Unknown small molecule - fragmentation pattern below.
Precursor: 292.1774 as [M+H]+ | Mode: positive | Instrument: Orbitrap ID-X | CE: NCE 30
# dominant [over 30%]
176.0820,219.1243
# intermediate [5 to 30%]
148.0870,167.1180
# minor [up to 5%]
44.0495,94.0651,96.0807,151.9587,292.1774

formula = C14H21N5O2
smiles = CN(C)C(=O)CN1CCC(NC(=O)c2ccnnc2)CC1
